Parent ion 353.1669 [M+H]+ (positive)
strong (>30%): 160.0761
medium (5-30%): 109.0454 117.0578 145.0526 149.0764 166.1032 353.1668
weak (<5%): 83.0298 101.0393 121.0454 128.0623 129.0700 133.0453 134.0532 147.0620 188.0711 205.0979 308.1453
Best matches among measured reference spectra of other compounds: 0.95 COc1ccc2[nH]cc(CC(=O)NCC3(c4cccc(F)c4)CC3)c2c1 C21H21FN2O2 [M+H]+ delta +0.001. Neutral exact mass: 352.1587. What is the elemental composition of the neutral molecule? C21H21FN2O2. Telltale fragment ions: 109.0454 = fluorobenzyl. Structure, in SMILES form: C1(CNC(=O)Cc2c[nH]c3ccc(OC)cc23)(c2ccccc2F)CC1. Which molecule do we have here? N-{[1-(2-fluorophenyl)cyclopropyl]methyl}-2-(5-methoxy-1H-indol-3-yl)acetamide. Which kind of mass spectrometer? Bruker timsTOF Pro 2. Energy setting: 20/40/60 eV combined. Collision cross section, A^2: 184.8.
